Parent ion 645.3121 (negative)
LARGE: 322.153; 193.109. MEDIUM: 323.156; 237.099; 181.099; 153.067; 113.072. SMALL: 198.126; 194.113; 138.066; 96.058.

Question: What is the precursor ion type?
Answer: [2M-H]-
Question: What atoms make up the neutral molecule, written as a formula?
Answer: C14H21N5O4
Question: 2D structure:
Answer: CC(C)NC(=O)N1CCCC1C(=O)Nc1ccn(CC(=O)O)n1
Question: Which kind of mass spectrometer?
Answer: Bruker timsTOF Pro 2
Question: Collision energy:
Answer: stepped 20/40/60 eV
Question: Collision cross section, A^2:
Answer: 241.7
